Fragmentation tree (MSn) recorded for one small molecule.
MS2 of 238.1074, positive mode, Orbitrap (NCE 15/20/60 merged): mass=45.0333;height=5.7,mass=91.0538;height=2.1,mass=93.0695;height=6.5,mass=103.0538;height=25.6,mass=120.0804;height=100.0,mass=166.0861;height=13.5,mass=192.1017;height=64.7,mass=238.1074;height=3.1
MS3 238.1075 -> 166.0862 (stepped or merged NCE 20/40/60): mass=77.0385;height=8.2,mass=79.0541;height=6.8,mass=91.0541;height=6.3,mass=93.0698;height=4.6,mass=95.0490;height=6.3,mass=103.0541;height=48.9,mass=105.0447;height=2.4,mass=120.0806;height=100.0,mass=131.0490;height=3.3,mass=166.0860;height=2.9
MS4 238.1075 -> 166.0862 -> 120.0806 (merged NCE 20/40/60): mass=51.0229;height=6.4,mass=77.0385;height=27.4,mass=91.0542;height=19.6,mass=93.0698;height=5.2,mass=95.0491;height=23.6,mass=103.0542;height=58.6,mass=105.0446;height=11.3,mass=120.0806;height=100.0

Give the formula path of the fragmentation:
C12H16NO4+ -(C3H4O2)-> C9H12NO2+ -(CH2O2)-> C8H10N+
Precursor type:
[M+H]+
Which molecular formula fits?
C12H15NO4
To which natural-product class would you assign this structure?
Amino acids and Peptides / Small peptides / Dipeptides
Translate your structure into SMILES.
CC(O)C(=O)NC(Cc1ccccc1)C(=O)O
Common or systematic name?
N-lactoyl-phenylalanine
